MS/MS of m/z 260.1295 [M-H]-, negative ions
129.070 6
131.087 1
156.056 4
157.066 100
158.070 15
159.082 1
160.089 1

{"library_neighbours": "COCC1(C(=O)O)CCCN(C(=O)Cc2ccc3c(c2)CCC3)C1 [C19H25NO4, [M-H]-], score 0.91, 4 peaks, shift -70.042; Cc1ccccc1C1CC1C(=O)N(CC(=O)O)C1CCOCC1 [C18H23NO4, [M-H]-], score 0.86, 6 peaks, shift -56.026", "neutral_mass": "261.1365", "candidate_formulas": "C15H19NO3 (+1.1 ppm), C8H19N7OS (-1.5 ppm), C13H21F2NS (+1.9 ppm), C10H20ClN5O (+4.4 ppm), C8H16FN7O2 (+7.0 ppm); 9 CHNOPSFCl formulas within 10 ppm", "formula": "C15H19NO3", "fragments": "157.066 C11H9O-, 156.056 C11H8O-, 129.070 C10H9-", "smiles": "CCN(CC(=O)O)C(=O)C1CC1c1ccccc1C", "instrument": "Bruker timsTOF Pro 2", "collision_energy": "40 eV", "ccs": "166.2"}
